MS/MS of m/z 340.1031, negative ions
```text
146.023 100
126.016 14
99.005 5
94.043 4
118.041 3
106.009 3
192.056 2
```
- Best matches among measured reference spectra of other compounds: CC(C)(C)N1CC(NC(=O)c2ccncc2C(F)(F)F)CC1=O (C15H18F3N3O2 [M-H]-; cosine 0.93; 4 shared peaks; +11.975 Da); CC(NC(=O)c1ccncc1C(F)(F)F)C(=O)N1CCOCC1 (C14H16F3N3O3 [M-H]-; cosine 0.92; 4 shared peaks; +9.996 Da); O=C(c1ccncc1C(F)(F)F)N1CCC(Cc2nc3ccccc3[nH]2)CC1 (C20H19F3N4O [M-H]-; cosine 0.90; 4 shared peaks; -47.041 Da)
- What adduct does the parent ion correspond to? [M-H]-
- From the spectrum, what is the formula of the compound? C14H14F3N5O2
- Structure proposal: COC1CN(C(=O)c2ccncc2C(F)(F)F)CC1c1c[nH]nn1
- Instrument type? Bruker timsTOF Pro 2
- Energy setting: 60 eV
- Collision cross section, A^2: 171.7
